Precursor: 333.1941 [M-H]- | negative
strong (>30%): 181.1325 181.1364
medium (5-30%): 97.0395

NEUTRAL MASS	334.2005
FORMULA	C17H26N4O3
GROUPS	amide
SMILES	n1oc(CCCC(=O)NC2(C(=O)NCC3CC3)CCCC2)nc1C
INSTRUMENT	Bruker timsTOF Pro 2
COLLISION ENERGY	40 eV
CCS	187.6
